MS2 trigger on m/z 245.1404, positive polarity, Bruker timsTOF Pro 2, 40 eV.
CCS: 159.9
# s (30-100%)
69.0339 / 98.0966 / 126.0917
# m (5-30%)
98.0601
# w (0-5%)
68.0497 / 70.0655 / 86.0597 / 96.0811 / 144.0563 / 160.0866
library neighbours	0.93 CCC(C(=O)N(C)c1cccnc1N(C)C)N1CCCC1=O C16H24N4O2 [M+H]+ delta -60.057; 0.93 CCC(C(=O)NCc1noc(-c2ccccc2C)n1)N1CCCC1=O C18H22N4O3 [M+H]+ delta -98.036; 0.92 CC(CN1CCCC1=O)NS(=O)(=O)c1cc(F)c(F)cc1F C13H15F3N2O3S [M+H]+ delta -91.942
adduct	[M+H]+
neutral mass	244.1324
candidate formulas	C5H18ClFN8 (+1.7 ppm), C13H16N4O (+2.9 ppm), C11H21N2O2P (-3.9 ppm); 9 CHNOPSFCl formulas within 10 ppm
formula	C13H16N4O
fragments	126.0917 C7H12NO+, 98.0966 C6H12N+, 69.0339 C4H5O+
name	5-{[1-(2-oxopyrrolidin-1-yl)propan-2-yl]amino}pyridine-2-carbonitrile
smiles	CC(CN1CCCC1=O)Nc1ccc(C#N)nc1
